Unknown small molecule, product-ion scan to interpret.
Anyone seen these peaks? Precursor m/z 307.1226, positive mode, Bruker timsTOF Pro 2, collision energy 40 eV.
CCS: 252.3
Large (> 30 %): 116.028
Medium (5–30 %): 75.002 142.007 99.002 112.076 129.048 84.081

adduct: [M+H]+
formula: C14H18N4O2S
smiles: Cc1nnc(NC(=O)NCCOc2c(C)cccc2C)s1
